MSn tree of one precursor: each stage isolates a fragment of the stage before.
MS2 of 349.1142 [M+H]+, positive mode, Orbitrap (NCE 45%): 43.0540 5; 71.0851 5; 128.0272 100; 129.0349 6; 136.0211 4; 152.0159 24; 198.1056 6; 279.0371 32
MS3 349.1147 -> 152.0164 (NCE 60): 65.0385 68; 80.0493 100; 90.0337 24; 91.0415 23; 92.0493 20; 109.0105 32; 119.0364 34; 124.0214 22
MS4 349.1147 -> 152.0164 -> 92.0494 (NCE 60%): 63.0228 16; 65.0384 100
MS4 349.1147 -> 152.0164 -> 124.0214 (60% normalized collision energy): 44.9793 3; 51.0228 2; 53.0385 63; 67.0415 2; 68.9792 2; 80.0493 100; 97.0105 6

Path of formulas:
C16H21N4OS2+ -(C9H15N3S)-> C7H6NOS+ -(COS)-> C6H6N+
C16H21N4OS2+ -(C9H15N3S)-> C7H6NOS+ -(CO)-> C6H6NS+
Give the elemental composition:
C16H20N4OS2
Assigned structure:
CC(C)CCSc1nnc(Cn2c(=O)sc3ccccc32)n1C
